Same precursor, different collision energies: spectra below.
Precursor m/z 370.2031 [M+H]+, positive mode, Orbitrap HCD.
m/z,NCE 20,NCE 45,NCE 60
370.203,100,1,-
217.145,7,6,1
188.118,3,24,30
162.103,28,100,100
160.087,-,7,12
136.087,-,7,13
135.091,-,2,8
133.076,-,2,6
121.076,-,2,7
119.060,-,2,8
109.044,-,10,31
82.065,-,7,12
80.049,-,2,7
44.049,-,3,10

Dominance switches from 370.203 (C20H25FN5O+) to 162.103 (C9H12N3+) across the collision energy range.
What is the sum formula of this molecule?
C20H24FN5O
SMILES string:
c1(N2CCN(CC(=O)NCc3ccc(F)cc3)CC2)ccc(C2CC2)nn1
